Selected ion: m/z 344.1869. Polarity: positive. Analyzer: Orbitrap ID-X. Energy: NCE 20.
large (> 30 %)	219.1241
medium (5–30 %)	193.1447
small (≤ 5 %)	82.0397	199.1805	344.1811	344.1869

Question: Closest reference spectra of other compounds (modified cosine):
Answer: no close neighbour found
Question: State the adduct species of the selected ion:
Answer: [M+H]+
Question: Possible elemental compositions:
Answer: C17H26FNO5 (+0.4 ppm), C12H27ClFN5O3 (+2.8 ppm), C18H22FN5O (-3.5 ppm), C10H24ClF2N9 (-4.4 ppm), C10H23F2N7O4 (+4.9 ppm); 19 CHNOPSFCl formulas within 5 ppm
Question: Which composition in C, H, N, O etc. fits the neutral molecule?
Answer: C18H22FN5O
Question: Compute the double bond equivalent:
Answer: 10
Question: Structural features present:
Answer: urea; benzene ring; piperidine; aryl fluoride
Question: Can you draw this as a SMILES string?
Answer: Cc1ccc(N2CCCC(NC(=O)NCc3cccc(F)c3)C2)nn1
